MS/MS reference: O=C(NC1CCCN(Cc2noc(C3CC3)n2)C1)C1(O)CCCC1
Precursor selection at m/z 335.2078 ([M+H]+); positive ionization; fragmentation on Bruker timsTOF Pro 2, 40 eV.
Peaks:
intense | 96.081, 225.161
moderate | 179.155, 139.088, 196.134, 113.108, 207.150, 206.130
faint | 84.081, 114.092, 111.092, 138.103
Ion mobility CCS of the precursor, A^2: 184.2
